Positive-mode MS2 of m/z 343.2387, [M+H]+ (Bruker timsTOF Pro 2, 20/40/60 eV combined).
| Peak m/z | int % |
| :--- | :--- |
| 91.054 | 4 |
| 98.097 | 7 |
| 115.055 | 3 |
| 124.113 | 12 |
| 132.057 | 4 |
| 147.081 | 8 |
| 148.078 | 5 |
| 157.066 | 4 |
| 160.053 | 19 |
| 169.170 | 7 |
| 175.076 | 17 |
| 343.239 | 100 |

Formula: C21H30N2O2
Smiles: CCN1CCCC1C1CCCN1C(=O)C1CC1c1ccc(OC)cc1
